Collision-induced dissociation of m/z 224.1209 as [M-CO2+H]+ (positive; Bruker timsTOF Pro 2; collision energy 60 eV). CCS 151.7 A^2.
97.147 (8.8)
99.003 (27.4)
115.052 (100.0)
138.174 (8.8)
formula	C14H18ClNO2
rdbe	6
smiles	O=C(O)CN1CCCCCC1c1ccc(Cl)cc1
